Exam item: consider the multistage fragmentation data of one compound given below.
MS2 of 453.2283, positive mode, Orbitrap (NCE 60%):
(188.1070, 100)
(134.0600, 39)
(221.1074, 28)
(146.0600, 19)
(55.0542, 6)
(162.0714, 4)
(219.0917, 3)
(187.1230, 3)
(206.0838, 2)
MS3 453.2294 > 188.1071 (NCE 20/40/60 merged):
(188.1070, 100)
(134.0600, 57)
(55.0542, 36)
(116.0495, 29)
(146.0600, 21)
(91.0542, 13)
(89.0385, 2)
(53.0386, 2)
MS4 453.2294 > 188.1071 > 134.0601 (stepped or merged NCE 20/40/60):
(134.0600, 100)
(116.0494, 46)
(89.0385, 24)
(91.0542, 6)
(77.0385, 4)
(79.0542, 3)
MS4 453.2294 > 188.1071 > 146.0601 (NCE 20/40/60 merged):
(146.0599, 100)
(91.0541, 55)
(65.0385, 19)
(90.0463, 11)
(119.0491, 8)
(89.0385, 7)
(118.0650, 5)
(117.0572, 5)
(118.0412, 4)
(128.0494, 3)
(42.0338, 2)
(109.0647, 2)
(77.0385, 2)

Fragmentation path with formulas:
C28H29N4O2+ -(C16H15N3O)-> C12H14NO+ -(C4H6)-> C8H8NO+
C28H29N4O2+ -(C16H15N3O)-> C12H14NO+ -(C3H6)-> C9H8NO+
1. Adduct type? [M+H]+
2. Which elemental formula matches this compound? C28H28N4O2
3. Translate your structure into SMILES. CC(C)C(C(=O)NC(Cc1ccccc1)c1nc2ccccc2[nH]1)N1Cc2ccccc2C1=O
